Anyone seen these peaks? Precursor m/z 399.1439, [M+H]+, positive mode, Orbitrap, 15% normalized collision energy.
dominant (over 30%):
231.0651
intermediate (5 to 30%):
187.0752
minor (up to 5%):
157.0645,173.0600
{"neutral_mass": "398.1366", "candidate_formulas": "C22H22O7 (+0.2 ppm), C15H19F5N4O3 (-2.8 ppm), C16H23F4N2O3P (-4.1 ppm); 77 CHNOPSFCl formulas within 5 ppm", "formula": "C22H22O7", "class": "Lignan lactones", "groups": "lactone, methoxy, benzene ring", "smiles": "COc1cc(C2c3cc4c(cc3CC3COC(=O)C32)OCO4)cc(OC)c1OC", "name": "Deoxypodophyllotoxin", "reported_from": "Anthriscus sylvestris, Podophyllum peltatum, Sinopodophyllum hexandrum, Hernandia ovigera, among others"}
